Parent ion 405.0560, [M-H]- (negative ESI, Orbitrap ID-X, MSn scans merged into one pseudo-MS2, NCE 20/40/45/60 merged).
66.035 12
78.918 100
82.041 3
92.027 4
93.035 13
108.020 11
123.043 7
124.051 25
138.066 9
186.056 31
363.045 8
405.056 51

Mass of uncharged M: 406.0641
Best-fit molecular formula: C17H19BrN4O3
Compound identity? N-{1-[1-(2-bromo-5-methoxybenzoyl)pyrrolidin-3-yl]-1H-pyrazol-4-yl}acetamide
SMILES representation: COc1ccc(Br)c(C(=O)N2CCC(n3cc(NC(C)=O)cn3)C2)c1
